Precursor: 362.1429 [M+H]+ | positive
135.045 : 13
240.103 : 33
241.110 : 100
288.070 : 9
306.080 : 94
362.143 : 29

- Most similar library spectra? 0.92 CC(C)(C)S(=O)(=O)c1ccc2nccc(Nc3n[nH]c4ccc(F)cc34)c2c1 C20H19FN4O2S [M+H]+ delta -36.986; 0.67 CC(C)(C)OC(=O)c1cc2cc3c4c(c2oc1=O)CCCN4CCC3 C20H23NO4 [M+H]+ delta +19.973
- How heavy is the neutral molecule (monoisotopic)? 361.1348
- Possible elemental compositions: C12H23N7O2S2 (+0.4 ppm), C10H25FN5O4PS (+2.0 ppm), C19H23NO4S (+2.3 ppm); 79 CHNOPSFCl formulas within 10 ppm
- Empirical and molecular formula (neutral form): C19H23NO4S
- Interpreted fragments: 306.080 C15H16NO4S+, 288.070 C15H14NO3S+, 241.110 C15H15NO2+, 240.103 C15H14NO2+, 135.045 C8H7O2+
- Resolved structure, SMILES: COc1ccccc1C(=O)Nc1cccc(CS(=O)(=O)C(C)(C)C)c1
- Instrument: Bruker timsTOF Pro 2
- CE: 20 eV
- CCS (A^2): 186.7
